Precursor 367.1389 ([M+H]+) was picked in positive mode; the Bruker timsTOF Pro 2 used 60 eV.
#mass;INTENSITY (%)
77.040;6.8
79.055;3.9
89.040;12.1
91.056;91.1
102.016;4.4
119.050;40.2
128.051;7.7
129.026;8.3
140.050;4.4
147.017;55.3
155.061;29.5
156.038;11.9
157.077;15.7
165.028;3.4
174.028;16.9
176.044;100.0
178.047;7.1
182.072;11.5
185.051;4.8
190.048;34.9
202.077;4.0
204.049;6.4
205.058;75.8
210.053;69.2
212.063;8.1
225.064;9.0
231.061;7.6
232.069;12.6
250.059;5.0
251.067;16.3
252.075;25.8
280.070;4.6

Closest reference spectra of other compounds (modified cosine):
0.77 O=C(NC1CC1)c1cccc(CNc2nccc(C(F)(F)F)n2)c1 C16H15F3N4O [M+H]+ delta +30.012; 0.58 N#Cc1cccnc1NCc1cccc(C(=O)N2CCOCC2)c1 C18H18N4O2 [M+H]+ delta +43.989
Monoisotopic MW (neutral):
366.1304
Possible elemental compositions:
C21H25Cl2F (-0.3 ppm), C10H24ClFN4O7 (-0.4 ppm), C14H19ClN8O2 (-0.9 ppm), C17H17F3N4O2 (+3.4 ppm), C12H24ClN6O3P (-5.4 ppm); 101 CHNOPSFCl formulas within 10 ppm
Neutral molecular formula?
C17H17F3N4O2
Fragment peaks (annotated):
252.075 C12H9F3N3+; 250.059 C12H7F3N3+; 232.069 C12H8F2N3+; 182.072 C11H8N3+; 176.044 C6H5F3N3+; 174.028 C6H3F3N3+; 147.017 C5H2F3N2+; 129.026 C5H3F2N2+
Q: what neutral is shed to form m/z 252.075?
C5H9NO2
How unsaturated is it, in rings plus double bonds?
10
Molecular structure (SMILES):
O=C(c1cccc(CNc2nccc(C(F)(F)F)n2)c1)N1CCOCC1
